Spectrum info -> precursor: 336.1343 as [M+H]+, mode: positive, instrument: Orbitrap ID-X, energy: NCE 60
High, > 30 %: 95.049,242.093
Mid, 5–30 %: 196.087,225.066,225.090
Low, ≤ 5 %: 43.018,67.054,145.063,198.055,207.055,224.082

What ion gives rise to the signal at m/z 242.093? C13H12N3O2+. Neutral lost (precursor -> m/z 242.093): C6H6O. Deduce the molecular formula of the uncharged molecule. C19H17N3O3. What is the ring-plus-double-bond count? 13. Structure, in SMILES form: Cc1ccc(CNc2ncnc3ccc(-c4ccc(CO)o4)cc23)o1.
